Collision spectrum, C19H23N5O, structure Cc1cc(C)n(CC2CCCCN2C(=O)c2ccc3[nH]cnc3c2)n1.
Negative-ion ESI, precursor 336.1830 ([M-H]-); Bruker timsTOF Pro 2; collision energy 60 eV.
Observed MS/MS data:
95.0621	100	C5H7N2-
115.0297	8	C7H3N2-
116.0378	64	C7H4N2-
142.0409	7	C8H4N3-
172.0513	12	C9H6N3O-
184.0512	5	C10H6N3O-
185.0585	3	C10H7N3O-
198.0674	2	C11H8N3O-
226.0989	45	C13H12N3O-
240.1136	3	C14H14N3O-
CCS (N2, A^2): 183.5
